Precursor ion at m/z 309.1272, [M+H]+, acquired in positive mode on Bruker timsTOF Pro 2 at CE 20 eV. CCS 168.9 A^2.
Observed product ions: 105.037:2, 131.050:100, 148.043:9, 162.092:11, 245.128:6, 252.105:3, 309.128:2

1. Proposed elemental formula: C15H20N2O3S
2. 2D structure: CN(Cc1cc2ccccc2o1)C(=O)NCCCS(C)=O
3. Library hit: 1-[(1-benzofuran-2-yl)methyl]-3-(3-methanesulfinylpropyl)-1-methylurea
